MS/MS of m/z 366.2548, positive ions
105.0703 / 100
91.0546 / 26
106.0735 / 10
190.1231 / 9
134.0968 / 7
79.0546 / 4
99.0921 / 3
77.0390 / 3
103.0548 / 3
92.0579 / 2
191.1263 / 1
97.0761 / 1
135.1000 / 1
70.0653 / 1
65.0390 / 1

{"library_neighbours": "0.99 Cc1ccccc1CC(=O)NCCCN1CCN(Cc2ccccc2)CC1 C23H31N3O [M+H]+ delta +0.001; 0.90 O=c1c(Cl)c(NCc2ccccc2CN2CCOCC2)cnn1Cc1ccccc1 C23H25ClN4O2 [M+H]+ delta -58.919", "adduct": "[M+H]+", "formula": "C23H31N3O", "fragments": "190.1231 C12H16NO+, 134.0968 C9H12N+, 105.0703 C8H9+, 91.0546 C7H7+, 79.0546 C6H7+", "diagnostic_ions": "91.0546 = benzyl/tropylium; 77.0390 = phenyl", "groups": "amide, tertiary amine, benzene ring, piperazine", "smiles": "Cc1ccc(CC(=O)NCCCN2CCN(Cc3ccccc3)CC2)cc1", "instrument": "Bruker timsTOF Pro 2", "collision_energy": "60 eV", "ccs": "197.6"}
